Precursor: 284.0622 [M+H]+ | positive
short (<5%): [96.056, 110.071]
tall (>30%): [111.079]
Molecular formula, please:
C12H14ClN3OS
Write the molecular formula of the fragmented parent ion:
C12H15ClN3OS+
Structural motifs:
benzene ring; aryl chloride
What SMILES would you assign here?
c1(Cl)cccc(CS(=O)Cc2nnc(C)n2C)c1
MS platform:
Bruker timsTOF Pro 2
Which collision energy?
40 eV
Collision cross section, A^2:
152.5
